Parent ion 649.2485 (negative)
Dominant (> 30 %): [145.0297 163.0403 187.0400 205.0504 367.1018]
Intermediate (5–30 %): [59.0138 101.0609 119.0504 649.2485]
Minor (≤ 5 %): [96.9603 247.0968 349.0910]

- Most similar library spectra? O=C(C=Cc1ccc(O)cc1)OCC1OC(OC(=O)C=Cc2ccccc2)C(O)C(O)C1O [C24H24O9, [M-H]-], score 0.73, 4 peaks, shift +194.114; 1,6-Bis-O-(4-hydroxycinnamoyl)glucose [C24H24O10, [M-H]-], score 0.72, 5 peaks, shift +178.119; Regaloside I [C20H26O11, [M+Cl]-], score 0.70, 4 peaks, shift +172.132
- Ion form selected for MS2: [M-H]-
- neutral_monoisotopic_mass: 650.2575
- State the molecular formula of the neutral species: C32H42O14
- Major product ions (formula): 367.1018 C17H19O9-, 205.0504 C11H9O4-, 145.0297 C9H5O2-
- Candidate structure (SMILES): CC(=O)OCC1(O)CCC2C(COC3OC(CO)C(O)C(O)C3OC(=O)C=Cc3ccc(O)cc3)=COC(OC(=O)CC(C)C)C21
- Instrument: Orbitrap ID-X
- Collision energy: NCE 20
